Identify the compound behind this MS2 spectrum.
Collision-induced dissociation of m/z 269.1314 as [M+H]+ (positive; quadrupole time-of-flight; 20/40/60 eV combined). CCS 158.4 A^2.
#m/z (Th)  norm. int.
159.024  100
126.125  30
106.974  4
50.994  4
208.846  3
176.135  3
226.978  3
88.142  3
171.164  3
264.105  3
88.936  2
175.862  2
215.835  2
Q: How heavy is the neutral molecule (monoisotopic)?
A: 268.1245
Q: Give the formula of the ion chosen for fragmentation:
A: C13H21N2O2S+
Q: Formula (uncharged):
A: C13H20N2O2S
Q: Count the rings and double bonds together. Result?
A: 5
Q: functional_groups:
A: sulfonamide; pyridine
Q: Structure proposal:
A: CCC1CCCCC1NS(=O)(=O)c1cccnc1
